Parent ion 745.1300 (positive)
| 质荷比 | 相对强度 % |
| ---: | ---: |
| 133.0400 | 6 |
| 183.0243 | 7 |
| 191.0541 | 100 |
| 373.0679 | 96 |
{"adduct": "[2M+H]+", "formula": "C13H11F3N6O2S", "fragments": "191.0541 C6H6F3N4+", "smiles": "O=S(=O)(c1c[nH]c2ncccc12)N1CCn2c(nnc2C(F)(F)F)C1", "instrument": "Bruker timsTOF Pro 2", "collision_energy": "60 eV", "ccs": "233.8"}
